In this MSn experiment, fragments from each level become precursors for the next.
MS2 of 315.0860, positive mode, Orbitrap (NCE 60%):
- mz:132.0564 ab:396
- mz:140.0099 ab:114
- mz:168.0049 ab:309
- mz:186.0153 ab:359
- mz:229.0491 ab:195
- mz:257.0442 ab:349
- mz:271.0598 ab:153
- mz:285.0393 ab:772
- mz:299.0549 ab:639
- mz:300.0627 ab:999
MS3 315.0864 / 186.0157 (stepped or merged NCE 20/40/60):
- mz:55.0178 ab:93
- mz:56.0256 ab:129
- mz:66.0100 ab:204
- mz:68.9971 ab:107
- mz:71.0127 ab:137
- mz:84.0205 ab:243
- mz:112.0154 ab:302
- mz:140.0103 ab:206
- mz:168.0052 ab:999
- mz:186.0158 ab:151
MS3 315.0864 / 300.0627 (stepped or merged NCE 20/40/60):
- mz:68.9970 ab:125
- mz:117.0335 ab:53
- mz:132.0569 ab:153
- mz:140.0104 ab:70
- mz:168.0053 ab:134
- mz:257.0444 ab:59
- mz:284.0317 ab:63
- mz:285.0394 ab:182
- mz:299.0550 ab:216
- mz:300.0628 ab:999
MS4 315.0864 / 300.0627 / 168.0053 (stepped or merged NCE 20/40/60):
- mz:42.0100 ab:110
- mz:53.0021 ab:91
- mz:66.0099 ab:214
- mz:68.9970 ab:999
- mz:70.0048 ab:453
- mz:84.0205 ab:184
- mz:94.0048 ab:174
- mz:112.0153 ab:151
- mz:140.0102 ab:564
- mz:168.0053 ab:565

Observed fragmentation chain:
C17H15O6+, minus CH3 gives C16H12O6+
{"adduct": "[M+H]+", "formula": "C17H14O6", "class": "Phenylpropanoids and polyketides > Isoflavonoids", "np_class": "Shikimates and Phenylpropanoids; Isoflavonoids; Isoflavones", "smiles": "COc1ccc(-c2coc3cc(O)c(OC)c(O)c3c2=O)cc1", "name": "Irisolidone", "reported_from": "Pueraria montana, Iris tingitana, among others"}
